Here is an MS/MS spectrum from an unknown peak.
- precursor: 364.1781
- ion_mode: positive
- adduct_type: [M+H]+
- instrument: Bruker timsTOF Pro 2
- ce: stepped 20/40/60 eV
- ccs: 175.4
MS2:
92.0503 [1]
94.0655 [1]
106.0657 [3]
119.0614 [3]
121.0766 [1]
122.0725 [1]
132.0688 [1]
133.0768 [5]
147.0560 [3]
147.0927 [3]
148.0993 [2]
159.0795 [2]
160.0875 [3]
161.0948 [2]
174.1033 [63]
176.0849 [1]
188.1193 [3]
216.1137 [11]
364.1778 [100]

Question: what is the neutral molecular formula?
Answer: C20H21N5O2
Question: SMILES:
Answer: Cc1cc2nc(C)c(CCC(=O)N3CC(=O)Nc4ccccc43)c(C)n2n1
Question: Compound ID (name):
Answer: 4-(3-{2,5,7-trimethylpyrazolo[1,5-a]pyrimidin-6-yl}propanoyl)-1,2,3,4-tetrahydroquinoxalin-2-one
